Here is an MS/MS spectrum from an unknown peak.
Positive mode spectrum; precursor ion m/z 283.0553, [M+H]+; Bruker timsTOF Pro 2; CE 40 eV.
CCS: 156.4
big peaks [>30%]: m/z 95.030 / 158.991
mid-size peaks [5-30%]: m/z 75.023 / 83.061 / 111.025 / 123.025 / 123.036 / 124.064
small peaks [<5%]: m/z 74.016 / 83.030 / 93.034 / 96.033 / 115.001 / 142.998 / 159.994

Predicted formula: C12H11FN2O3S
Propose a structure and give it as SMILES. O=S(=O)(Cc1nc(C2CC2)no1)c1ccccc1F
